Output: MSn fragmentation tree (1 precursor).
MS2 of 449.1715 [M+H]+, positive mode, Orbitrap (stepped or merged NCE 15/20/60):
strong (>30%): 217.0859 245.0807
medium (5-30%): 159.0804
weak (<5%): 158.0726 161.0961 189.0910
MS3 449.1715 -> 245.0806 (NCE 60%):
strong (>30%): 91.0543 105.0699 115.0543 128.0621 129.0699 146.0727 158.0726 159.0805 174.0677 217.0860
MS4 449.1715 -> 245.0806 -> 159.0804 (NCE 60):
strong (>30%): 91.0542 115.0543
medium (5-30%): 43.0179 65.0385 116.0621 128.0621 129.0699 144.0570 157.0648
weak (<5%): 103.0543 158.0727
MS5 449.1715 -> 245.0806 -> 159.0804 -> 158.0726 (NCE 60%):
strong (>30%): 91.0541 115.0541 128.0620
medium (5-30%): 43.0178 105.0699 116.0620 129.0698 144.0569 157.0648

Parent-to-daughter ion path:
C25H25N2O6+ -(C11H12N2O2)-> C14H13O4+ -(C3H2O3)-> C11H11O+ -(H)-> C11H10O+
1. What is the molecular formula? C25H24N2O6
2. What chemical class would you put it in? Carboxylic acids and derivatives
3. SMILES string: COc1cc(C)cc2oc(=O)c(CC(=O)NC(Cc3c[nH]c4ccccc34)C(=O)O)c(C)c12
4. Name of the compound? EiM07-29535
